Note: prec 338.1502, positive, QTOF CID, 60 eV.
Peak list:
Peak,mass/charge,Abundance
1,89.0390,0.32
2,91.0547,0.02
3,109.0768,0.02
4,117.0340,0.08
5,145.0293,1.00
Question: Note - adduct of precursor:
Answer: [M+H]+
Question: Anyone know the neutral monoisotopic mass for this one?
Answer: 337.1426
Question: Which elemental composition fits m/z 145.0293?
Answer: C9H5O2+
Question: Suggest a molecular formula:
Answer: C19H19N3O3
Question: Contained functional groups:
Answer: amide, benzene ring, furan
Question: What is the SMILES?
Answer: n1oc(C2CC2)nc1C1(NC(=O)c2coc3ccccc23)CCCC1
